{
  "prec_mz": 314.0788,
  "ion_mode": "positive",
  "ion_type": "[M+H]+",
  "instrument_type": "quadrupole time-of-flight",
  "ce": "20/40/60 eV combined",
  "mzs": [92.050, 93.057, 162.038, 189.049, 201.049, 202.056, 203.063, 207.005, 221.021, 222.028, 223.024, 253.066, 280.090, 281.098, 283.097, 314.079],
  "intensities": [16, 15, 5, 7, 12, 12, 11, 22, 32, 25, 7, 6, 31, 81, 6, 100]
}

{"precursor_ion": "C16H16N3S2+", "formula": "C16H15N3S2", "rdbe": "11", "groups": "thioether, pyridine, thiophene, pyrimidine", "smiles": "Cc1nc(SCc2ccccn2)c2c3c(sc2n1)CCC3"}
